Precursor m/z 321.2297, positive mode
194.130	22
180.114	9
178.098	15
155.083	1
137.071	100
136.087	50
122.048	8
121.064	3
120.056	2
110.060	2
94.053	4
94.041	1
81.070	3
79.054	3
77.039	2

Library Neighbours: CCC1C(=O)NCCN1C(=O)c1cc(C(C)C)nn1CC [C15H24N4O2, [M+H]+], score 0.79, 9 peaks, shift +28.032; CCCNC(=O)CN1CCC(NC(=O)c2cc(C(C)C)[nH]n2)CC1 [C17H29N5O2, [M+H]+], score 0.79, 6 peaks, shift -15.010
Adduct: [M+H]+
Formula: C17H28N4O2
Fragments: 194.130 C10H16N3O+; 180.114 C9H14N3O+; 178.098 C9H12N3O+; 137.071 C7H9N2O+; 136.087 C7H10N3+
Smiles: CC(C)c1cc(C(=O)N2CCN(C)C3(CCOCC3)CC2)n[nH]1
Instrument: Bruker timsTOF Pro 2
Collision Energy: 60 eV
